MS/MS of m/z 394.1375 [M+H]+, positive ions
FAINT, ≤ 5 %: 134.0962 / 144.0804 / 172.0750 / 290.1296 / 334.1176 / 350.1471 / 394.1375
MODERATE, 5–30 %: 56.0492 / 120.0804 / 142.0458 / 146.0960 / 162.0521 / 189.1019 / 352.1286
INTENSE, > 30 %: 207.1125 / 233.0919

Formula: C19H18F3N3O3
Fragments: 233.0919 C12H13N2O3+; 207.1125 C11H15N2O2+; 162.0521 C7H7F3N+
Smiles: C1(=O)OC(CNC(=O)Nc2ccccc2C(F)(F)F)CN1c1ccc(C)cc1
Instrument: Orbitrap ID-X
Collision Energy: NCE 20%
